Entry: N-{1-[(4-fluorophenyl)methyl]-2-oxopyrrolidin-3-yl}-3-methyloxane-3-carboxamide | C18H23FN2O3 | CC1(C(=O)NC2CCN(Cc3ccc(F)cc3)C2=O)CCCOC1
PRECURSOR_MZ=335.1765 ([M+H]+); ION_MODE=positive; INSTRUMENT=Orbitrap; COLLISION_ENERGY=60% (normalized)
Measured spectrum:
peak_mz  rel. int.
57.0332  1.000
109.0443  0.604
99.0800  0.381
110.0960  0.241
43.0177  0.164
84.0804  0.078
69.0696  0.075
106.0648  0.070
81.0695  0.043
56.0493  0.038
